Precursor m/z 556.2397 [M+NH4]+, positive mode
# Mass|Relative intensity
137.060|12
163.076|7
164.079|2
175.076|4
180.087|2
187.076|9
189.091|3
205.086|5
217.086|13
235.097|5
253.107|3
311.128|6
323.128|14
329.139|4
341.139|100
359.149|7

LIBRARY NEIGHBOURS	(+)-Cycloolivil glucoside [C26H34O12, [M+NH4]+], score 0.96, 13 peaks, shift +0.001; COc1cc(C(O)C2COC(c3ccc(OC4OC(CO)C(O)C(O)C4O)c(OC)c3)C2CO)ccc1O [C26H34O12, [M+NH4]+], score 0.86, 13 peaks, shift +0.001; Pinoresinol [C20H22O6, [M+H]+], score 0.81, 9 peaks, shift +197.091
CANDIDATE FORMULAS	C29H37Cl2FO4 (+1.1 ppm), C26H34O12 (+1.6 ppm), C24H30F3N6O3P (-1.9 ppm); 230 CHNOPSFCl formulas within 5 ppm
FORMULA	C26H34O12
PRECURSOR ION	C26H38NO12+
FRAGMENTS	341.139 C20H21O5+; 323.128 C20H19O4+; 217.086 C13H13O3+; 187.076 C12H11O2+; 137.060 C8H9O2+
NP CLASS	Shikimates and Phenylpropanoids; Lignans; Furanoid lignans
NAME	Olivil 4'-O-beta-D-glucopyranoside
SMILES	COc1cc(CC2(O)COC(c3ccc(OC4OC(CO)C(O)C(O)C4O)c(OC)c3)C2CO)ccc1O
INSTRUMENT	Orbitrap ID-X
COLLISION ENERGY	NCE 15
